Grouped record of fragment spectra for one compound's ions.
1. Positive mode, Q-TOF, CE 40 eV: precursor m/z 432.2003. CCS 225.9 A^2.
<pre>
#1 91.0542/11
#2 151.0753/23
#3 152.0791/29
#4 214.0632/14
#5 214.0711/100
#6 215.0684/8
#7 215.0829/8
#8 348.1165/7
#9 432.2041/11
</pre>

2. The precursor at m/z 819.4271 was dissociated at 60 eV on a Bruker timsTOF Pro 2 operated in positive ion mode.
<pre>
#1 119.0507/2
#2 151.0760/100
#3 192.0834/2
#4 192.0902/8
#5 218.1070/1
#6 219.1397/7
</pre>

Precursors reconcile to 409.2111 from 432.2003 as [M+Na]+, 409.2099 from 819.4271 as [2M+H]+.
FORMULA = C22H27N5O3
FRAGMENTS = from the [2M+H]+ precursor, 219.1397 C14H19O2+; 151.0760 C9H11O2+
SMILES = COc1cc(C(C)NC(=O)c2nc3nc(C)cc(C)n3n2)ccc1OC1CCCC1
